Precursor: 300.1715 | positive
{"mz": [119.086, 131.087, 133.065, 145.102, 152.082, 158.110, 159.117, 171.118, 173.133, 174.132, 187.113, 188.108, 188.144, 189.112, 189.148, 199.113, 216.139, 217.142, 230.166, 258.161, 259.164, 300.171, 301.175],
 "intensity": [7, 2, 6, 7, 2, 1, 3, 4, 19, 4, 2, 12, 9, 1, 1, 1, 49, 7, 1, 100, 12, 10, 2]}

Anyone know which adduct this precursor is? [M+H]+
What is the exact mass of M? 299.1634
Formulas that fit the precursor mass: C15H26NO3P (-2.7 ppm), C17H21N3O2 (+2.8 ppm), C12H22ClN7 (+5.7 ppm), C14H25N3O2S (-8.4 ppm); 21 CHNOPSFCl formulas within 10 ppm
Anyone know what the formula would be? C17H21N3O2
Key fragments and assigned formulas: 258.161 C15H20N3O+; 216.139 C14H18NO+; 173.133 C13H17+
Write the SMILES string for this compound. Cc1cc(C)cc(C2CCN(C(=O)c3noc(C)n3)CC2)c1
Can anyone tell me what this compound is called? 4-(3,5-dimethylphenyl)-1-(5-methyl-1,2,4-oxadiazole-3-carbonyl)piperidine
MS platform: Bruker timsTOF Pro 2
Energy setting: 20 eV
Collision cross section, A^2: 176.9
